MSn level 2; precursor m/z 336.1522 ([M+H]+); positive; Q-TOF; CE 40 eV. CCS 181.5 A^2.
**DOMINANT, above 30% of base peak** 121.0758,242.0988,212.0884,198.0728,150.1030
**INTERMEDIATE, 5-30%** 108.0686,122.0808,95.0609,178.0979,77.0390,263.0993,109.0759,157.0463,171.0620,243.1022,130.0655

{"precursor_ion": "C17H20F2N3O2+", "diagnostic_ions": "77.0390 = phenyl", "formula": "C17H19F2N3O2", "rdbe": "9", "groups": "tertiary amine, benzene ring, morpholine", "smiles": "Cc1ccc(CN2CCOC(c3cccc(OC(F)F)c3)C2)nn1"}
